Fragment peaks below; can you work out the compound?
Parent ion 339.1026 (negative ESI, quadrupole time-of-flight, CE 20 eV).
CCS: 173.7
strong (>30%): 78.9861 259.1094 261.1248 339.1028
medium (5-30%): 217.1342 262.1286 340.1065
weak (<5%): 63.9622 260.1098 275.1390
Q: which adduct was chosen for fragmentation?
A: [M-H]-
Q: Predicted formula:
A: C15H20N2O5S
Q: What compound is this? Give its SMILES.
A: CS(=O)(=O)N1CCCC1C(=O)NCCc1cccc(C(=O)O)c1
